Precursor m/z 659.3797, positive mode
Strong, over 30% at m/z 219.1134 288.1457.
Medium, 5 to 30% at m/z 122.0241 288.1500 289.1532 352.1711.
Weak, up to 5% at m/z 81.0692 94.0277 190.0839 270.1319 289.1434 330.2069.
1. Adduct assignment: [2M+H]+
2. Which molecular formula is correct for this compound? C17H23N5O2
3. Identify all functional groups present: amide, pyridine, piperidine
4. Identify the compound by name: 2-(propan-2-yloxy)-6-{3-[(1H-1,2,4-triazol-1-yl)methyl]piperidine-1-carbonyl}pyridine
5. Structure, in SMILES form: CC(C)Oc1cccc(C(=O)N2CCCC(Cn3cncn3)C2)n1
6. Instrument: Bruker timsTOF Pro 2
7. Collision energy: 60 eV
8. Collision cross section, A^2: 253.2
